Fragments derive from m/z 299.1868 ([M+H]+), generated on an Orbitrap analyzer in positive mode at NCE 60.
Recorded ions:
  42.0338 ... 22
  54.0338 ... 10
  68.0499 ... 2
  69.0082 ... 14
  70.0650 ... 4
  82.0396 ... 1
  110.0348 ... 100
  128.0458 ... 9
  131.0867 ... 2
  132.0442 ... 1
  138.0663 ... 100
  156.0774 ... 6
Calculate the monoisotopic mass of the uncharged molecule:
298.1794
Determine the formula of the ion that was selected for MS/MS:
C17H23N4O+
What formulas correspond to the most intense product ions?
138.0663 C6H8N3O+, 110.0348 C4H4N3O+, 70.0650 C4H8N+, 54.0338 C3H4N+, 42.0338 C2H4N+
What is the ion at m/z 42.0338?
C2H4N+
Neutral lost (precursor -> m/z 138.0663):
C11H15N
Molecular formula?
C17H22N4O
How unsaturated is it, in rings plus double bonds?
9
Functional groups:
amide, benzene ring
Which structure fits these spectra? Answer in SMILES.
CCn1nc(C)c(C(=O)N2CCCCCc3ccccc32)n1
